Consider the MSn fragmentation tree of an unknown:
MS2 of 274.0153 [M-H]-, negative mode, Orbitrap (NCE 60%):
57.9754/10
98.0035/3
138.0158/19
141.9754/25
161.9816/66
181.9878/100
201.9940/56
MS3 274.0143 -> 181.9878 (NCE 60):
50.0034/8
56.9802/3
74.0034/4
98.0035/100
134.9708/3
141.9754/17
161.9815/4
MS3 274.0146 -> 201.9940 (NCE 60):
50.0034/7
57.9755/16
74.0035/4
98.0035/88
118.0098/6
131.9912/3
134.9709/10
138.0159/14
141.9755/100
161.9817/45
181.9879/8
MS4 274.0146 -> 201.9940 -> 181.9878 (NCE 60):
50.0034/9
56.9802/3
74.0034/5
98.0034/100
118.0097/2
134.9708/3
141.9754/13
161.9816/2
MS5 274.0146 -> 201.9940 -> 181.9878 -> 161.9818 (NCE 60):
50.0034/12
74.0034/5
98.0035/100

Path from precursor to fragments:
C11H7F3NO2S- -(C3H5FO2)-> C8H2F2NS-
C11H7F3NO2S- -(C3H4O2)-> C8H3F3NS- -(FH)-> C8H2F2NS- -(FH)-> C8HFNS-
Formula	C11H8F3NO2S
Smiles	O=C(O)CCc1nc2cc(C(F)(F)F)ccc2s1
Name	3-[5-(trifluoromethyl)-1,3-benzothiazol-2-yl]propanoic acid
